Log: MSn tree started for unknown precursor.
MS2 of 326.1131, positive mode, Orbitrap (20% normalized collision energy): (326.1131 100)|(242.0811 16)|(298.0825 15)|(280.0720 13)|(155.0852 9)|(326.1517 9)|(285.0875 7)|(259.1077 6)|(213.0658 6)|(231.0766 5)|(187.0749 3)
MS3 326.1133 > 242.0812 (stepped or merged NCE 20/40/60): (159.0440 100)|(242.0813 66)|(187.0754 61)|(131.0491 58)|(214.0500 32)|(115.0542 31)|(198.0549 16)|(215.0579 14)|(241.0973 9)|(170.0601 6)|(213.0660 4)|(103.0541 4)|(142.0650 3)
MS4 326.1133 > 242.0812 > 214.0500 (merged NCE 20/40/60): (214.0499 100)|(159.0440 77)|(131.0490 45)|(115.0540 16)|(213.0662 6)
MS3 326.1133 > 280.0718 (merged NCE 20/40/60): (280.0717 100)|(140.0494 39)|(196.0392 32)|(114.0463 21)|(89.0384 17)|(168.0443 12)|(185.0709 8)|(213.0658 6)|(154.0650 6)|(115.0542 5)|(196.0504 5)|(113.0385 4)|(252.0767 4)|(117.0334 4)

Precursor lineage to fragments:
C17H16N3O4+ -(C3H4N2O)-> C14H12NO3+ -(C2H4)-> C12H8NO3+
C17H16N3O4+ -(C2H6O)-> C15H10N3O3+
{"adduct": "[M+H]+", "formula": "C17H15N3O4", "smiles": "c1cc(C(=O)OCC)ccc1-c1ccc(C=NNC(=O)CC#N)o1", "name": "ethyl 4-(5-{(E)-[2-(cyanoacetyl)hydrazinylidene]methyl}furan-2-yl)benzoate"}
